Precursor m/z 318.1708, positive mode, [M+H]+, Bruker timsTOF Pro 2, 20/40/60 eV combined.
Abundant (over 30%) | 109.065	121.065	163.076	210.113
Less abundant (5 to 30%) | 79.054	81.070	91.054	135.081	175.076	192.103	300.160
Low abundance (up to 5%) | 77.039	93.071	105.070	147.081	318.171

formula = C18H23NO4
groups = carboxylic acid; amide; methoxy; benzene ring
smiles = COc1ccccc1CC(CNC(=O)C1C2CCCC21)C(=O)O
name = 3-({bicyclo[3.1.0]hexan-6-yl}formamido)-2-[(2-methoxyphenyl)methyl]propanoic acid
